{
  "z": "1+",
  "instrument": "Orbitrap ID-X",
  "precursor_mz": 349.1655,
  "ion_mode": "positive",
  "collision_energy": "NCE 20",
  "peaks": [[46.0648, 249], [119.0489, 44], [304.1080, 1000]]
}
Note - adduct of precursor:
[M+H]+
Which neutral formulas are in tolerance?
C20H20N4O2 (-1.2 ppm), C19H24O6 (+2.7 ppm), C14H26Cl2N6 (-4.0 ppm); 31 CHNOPSFCl formulas within 5 ppm
Formula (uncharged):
C20H20N4O2
Neutral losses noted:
C2H7N (dimethylamine or ethylamine) to 304.1080
Q: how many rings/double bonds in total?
13
Write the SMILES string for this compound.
Cc1ccc(C(=O)Nc2c(C(=O)N(C)C)cnn2-c2ccccc2)cc1
